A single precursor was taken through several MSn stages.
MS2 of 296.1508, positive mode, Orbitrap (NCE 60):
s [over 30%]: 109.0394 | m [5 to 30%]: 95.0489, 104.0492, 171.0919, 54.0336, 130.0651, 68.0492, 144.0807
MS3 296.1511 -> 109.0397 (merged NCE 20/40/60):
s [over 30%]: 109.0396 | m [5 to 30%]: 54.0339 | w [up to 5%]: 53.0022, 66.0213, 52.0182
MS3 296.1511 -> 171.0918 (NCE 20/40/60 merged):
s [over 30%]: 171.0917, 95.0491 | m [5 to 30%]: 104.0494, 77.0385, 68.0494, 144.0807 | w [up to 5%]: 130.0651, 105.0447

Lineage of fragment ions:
C16H18N5O+ -(C11H13N3)-> C5H5N2O+
C16H18N5O+ -(C5H7N3O)-> C11H11N2+
Question: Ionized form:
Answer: [M+H]+
Question: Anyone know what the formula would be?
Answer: C16H17N5O
Question: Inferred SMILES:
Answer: Cn1nccc1C(=O)NCCc1cnn(-c2ccccc2)c1
